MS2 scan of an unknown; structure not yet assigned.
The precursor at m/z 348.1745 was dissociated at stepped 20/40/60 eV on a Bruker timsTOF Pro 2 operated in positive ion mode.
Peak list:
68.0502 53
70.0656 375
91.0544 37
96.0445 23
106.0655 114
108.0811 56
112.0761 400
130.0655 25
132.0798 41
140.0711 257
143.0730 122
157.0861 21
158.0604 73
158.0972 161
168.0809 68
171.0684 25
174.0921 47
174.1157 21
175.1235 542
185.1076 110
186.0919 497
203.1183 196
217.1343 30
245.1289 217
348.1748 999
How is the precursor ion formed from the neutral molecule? [M+H]+
From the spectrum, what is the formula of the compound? C18H25N3O2S
Structure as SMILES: CC(=O)N1CCCC1C(=O)Nc1cccc(CN2CCSCC2)c1
